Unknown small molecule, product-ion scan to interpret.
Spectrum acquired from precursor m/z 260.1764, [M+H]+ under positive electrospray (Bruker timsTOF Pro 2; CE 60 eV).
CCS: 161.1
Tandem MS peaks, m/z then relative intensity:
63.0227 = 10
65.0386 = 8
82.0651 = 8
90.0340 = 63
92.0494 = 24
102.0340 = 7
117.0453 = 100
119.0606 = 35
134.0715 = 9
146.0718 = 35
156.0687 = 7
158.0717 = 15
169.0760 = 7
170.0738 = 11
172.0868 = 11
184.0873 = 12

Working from [M+H]+: M = 260.1764 - 1.0073 = 259.1691 Da.
Formula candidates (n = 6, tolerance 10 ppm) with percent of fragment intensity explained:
C12H22FN3O2 -1.9 ppm, 4%
C15H21N3O +2.6 ppm, 95%
C13H26NO2P -3.8 ppm, 7%
C8H18FN9 +8.5 ppm, 28%
Going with C15H21N3O here - most fragments fit it, +2.6 ppm off, RDBE 7.
Assign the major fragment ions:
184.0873 C11H10N3+, loss of C4H12O
158.0717 C9H8N3+, loss of C6H14O
146.0718 C8H8N3+, loss of C7H14O
119.0606 C7H7N2+, loss of C8H15NO
117.0453 C7H5N2+, loss of C8H17NO
92.0494 C6H6N+, loss of C9H16N2O
90.0340 C6H4N+, loss of C9H18N2O
Portions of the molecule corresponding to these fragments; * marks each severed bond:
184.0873 *C1(*)CCN(c2nccc(C)c2C#N)C1
119.0606 *c1nccc(C)c1C#N
117.0453 *c1nccc(C)c1C#N
92.0494 *c1nccc(C)c1*
What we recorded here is 2-[3-(hydroxymethyl)-3-(propan-2-yl)pyrrolidin-1-yl]-4-methylpyridine-3-carbonitrile, with formula C15H21N3O and SMILES Cc1ccnc(N2CCC(CO)(C(C)C)C2)c1C#N.
